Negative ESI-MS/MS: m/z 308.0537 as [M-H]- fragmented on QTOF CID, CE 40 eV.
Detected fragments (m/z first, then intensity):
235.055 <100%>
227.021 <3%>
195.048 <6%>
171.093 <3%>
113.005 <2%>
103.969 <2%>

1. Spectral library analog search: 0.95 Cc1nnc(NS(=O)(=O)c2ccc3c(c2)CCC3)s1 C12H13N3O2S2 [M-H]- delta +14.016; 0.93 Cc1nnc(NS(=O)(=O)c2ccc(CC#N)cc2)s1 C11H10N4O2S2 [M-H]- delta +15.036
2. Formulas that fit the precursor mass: C12H15Cl2F2N3 (-0.4 ppm), C10H16NO8P (-1.2 ppm), C13H15N3O2S2 (+1.3 ppm), C8H10F3N7OS (-3.2 ppm), C10H8FN7O4 (-3.9 ppm); 66 CHNOPSFCl formulas within 10 ppm
3. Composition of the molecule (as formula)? C13H15N3O2S2
4. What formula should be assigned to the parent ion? C13H14N3O2S2-
5. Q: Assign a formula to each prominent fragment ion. 195.048 C10H11O2S-
6. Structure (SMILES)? Cc1nnc(NS(=O)(=O)c2ccc3c(c2)CCCC3)s1
